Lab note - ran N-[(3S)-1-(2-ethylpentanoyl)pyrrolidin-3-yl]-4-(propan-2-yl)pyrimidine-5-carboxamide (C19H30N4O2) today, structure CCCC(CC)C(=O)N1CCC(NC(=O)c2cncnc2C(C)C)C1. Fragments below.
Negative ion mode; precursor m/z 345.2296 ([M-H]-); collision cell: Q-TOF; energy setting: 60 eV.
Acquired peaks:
INTENSE (above 30% of base peak): 93.046, 107.037
MODERATE (5-30%): 79.030, 108.033
FAINT (below 5%): 80.026
CCS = 192.5
